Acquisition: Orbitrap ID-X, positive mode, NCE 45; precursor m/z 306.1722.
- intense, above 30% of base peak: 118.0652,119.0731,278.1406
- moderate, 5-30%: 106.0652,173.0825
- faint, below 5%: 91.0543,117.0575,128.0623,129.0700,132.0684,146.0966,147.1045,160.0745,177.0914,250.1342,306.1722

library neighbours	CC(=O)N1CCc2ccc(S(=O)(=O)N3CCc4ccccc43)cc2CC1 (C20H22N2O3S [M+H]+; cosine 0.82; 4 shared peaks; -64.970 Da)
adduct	[M+H]+
formula	C18H19N5
smiles	c1cc(NCc2ccc(C3CCC3)nc2)cc(-c2ncn[nH]2)c1
